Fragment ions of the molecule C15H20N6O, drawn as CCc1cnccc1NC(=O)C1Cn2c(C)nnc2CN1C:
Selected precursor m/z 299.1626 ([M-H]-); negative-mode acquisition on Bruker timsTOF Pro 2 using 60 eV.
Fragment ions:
95.0492 100
96.0565 12
106.0534 8
107.0365 31
108.0566 3
121.0763 18
123.0678 5
125.0832 2
151.0978 2
